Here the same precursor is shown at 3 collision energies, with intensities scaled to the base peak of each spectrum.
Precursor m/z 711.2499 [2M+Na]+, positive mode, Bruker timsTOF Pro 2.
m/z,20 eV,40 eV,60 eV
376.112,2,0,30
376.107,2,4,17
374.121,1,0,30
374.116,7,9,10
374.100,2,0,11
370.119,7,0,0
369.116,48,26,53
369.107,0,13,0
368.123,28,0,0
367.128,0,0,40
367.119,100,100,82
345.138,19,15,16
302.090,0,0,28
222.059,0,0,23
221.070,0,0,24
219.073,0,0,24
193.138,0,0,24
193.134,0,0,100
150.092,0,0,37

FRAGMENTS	193.134 C11H17N2O+, 150.092 C9H12NO+
FORMULA	C19H21ClN2O2
SMILES	COc1ccccc1N1CCN(C(=O)Cc2ccccc2Cl)CC1
